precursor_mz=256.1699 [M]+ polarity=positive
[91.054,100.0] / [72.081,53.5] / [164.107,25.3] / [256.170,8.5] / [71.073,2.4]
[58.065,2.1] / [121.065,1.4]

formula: C17H22NO+
precursor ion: C17H22NO+
fragments: 164.107 C10H14NO+, 91.054 C7H7+, 72.081 C4H10N+
class: Benzene and substituted derivatives / Phenylmethylamines
groups: quaternary ammonium, benzene ring
smiles: C[N+](C)(CCOc1ccccc1)Cc1ccccc1
name: Bephenium
instrument: Orbitrap ID-X
collision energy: 30% (normalized)
